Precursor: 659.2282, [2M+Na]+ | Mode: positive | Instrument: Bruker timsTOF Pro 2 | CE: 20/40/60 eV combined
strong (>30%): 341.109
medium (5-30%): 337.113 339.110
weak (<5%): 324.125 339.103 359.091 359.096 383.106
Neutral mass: 318.1191. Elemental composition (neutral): C14H17F3N2O3.
